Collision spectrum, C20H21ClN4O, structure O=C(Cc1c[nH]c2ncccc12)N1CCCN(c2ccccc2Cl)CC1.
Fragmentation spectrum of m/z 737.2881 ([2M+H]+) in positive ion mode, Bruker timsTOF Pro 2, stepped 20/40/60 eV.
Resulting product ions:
131.0594 4, 202.0948 2, 211.1003 9, 369.1475 100
CCS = 259.8
